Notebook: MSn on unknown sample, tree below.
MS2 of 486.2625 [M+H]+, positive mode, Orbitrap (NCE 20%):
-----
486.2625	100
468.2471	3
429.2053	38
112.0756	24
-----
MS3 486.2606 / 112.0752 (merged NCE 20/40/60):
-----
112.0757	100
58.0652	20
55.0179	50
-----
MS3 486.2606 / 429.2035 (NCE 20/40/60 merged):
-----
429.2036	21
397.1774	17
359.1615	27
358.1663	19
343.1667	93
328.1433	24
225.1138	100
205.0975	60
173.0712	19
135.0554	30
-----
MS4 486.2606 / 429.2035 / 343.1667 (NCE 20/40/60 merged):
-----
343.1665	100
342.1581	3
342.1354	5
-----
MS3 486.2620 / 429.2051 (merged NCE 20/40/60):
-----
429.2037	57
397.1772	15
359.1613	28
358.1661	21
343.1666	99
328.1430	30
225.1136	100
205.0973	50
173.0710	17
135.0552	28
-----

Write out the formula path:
C27H32N7O2+, minus C3H7N gives C24H25N6O2+, minus C4H6O2 gives C20H19N6+
1. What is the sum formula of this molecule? C27H31N7O2
2. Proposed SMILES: C=CC(=O)Nc1cc(Nc2nccc(-c3cn(C)c4ccccc34)n2)c(OC)cc1N(C)CCNC
